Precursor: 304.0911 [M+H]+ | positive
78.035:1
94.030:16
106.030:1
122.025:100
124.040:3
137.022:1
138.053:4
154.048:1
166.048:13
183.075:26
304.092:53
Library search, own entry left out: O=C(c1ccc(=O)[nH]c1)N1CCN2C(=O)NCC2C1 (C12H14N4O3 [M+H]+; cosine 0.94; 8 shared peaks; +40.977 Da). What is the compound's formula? C12H12F3N3O3. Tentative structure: NC(=O)C1CN(C(=O)c2ccc(O)nc2)CC1C(F)(F)F. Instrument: Bruker timsTOF Pro 2. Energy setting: 20/40/60 eV combined. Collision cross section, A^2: 165.7.
